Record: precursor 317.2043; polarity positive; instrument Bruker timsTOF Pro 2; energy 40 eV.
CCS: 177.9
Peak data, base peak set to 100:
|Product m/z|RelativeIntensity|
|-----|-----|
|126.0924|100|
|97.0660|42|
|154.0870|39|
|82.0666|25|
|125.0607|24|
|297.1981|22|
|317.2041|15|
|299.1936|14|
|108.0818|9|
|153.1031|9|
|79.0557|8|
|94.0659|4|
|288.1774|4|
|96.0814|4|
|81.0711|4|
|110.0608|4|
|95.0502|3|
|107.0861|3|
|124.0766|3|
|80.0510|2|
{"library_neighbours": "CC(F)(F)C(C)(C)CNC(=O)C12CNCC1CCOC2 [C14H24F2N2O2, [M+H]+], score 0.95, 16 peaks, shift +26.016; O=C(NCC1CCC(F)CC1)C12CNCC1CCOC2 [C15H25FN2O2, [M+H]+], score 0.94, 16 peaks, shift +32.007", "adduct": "[M+H]+", "formula": "C16H26F2N2O2", "fragments": "154.0870 C8H12NO2+; 126.0924 C7H12NO+; 125.0607 C7H9O2+; 97.0660 C6H9O+; 82.0666 C5H8N+", "smiles": "O=C(NCCC1CCC(F)(F)CC1)C12CNCC1CCOC2"}
